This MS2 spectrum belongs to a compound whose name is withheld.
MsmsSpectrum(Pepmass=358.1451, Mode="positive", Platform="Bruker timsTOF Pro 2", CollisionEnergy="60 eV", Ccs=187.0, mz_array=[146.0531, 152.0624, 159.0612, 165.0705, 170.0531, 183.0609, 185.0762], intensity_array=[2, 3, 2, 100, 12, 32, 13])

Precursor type [M+H]+; M(neutral) = 358.1451 - 1.0073 = 357.1378 Da.
formula_candidates=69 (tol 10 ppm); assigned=C20H20FNO4; error=+0.5 ppm; rdbe=11
Explaining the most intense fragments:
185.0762 C13H10F+, loss of C7H11NO4
183.0609 C13H8F+, loss of C7H13NO4
Pretty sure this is CC1CC(C(=O)NC(c2ccccc2)c2ccc(F)cc2)OC1C(=O)O - formula checks out as C20H20FNO4.
